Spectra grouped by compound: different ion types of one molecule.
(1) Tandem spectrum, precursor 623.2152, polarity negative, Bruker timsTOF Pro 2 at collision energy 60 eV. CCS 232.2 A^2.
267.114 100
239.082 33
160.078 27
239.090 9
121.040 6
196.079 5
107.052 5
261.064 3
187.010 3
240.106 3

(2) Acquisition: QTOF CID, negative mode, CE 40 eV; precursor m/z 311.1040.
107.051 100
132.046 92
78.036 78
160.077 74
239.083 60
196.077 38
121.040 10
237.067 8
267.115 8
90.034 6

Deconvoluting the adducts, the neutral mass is 312.1112 from 623.2152 as [2M-H]-, 312.1113 from 311.1040 as [M-H]-.
1. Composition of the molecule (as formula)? C17H16N2O4
2. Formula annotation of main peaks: from the [M-H]- precursor, 239.083 C14H11N2O2-; 160.077 C10H10NO-; 132.046 C8H6NO-; 107.051 C7H7O-; 78.036 C5H4N-
3. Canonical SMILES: Cc1cccc2c1OCCC2NC(=O)c1cccc(C(=O)O)n1
